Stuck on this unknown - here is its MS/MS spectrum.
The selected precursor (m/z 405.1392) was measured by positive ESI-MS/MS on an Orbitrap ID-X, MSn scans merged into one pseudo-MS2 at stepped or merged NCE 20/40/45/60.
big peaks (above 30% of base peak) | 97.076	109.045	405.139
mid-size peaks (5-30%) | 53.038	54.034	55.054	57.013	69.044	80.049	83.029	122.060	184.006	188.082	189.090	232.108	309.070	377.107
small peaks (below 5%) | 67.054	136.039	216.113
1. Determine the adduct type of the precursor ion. [M+H]+
2. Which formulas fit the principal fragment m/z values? 189.090 C10H11N3O+, 109.045 C7H6F+, 97.076 C5H9N2+, 55.054 C4H7+, 53.038 C4H5+
3. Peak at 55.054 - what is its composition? C4H7+
4. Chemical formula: C19H21FN4O3S
5. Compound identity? 5-(5-CYCLOBUTYL-1,3,4-OXADIAZOL-2-YL)-N-[(2-FLUOROPHENYL)METHYL]-2,4-DIMETHYL-1H-PYRROLE-3-SULFONAMIDE
6. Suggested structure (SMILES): Cc1[nH]c(-c2nnc(C3CCC3)o2)c(C)c1S(=O)(=O)NCc1ccccc1F
